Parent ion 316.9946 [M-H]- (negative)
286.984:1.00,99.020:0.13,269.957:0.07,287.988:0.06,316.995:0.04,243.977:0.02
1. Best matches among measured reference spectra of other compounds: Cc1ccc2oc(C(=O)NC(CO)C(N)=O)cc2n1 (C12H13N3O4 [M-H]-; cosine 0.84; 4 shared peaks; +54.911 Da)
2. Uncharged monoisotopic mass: 318.0015
3. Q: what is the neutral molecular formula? C11H12BrFN2O3
4. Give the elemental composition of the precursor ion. C11H11BrFN2O3-
5. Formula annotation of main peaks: 286.984 C10H9BrFN2O2-, 269.957 C10H6BrFNO2-, 99.020 C3H3N2O2-
6. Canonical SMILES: Cc1c(Br)cc(F)cc1C(=O)NC(CO)C(N)=O
7. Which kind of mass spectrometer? Bruker timsTOF Pro 2
8. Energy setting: 20 eV
9. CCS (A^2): 158.9
